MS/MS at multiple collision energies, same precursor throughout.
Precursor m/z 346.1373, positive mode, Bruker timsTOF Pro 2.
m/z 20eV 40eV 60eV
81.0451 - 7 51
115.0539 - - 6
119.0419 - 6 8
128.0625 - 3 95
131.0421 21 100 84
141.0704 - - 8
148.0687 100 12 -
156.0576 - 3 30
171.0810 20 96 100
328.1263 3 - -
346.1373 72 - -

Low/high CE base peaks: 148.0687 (C5H8F2N3+) / 171.0810 (C12H11O+).
Q: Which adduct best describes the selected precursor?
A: [M+H]+
Q: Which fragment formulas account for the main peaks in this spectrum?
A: 171.0810 C12H11O+; 148.0687 C5H8F2N3+; 131.0421 C5H5F2N2+; 81.0451 C4H5N2+
Q: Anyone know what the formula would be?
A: C18H17F2N3O2
Q: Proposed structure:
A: COc1ccc2cccc(CC(=O)NCc3nccn3C(F)F)c2c1
